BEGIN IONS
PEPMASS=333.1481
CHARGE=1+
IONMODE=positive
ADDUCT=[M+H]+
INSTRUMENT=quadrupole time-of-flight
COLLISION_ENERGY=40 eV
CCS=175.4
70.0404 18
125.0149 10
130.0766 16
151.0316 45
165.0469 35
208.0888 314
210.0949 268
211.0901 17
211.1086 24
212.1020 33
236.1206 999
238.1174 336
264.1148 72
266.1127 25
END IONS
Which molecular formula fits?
C17H21ClN4O
Candidate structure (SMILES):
CC(C(=O)N1CCC(C)(c2cccc(Cl)c2)CC1)n1cncn1
